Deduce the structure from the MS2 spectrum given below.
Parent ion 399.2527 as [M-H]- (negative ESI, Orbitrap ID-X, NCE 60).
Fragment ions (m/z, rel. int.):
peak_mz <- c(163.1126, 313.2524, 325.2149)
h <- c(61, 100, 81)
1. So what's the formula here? C25H36O4
2. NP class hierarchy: Terpenoids / Triterpenoids / Cucurbitane triterpenoids
3. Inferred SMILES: CC(C(=O)O)C1CCC2(C)C3C(=O)C=C4C(CCC(=O)C4(C)C)C3(C)CCC12C
4. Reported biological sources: Momordica charantia
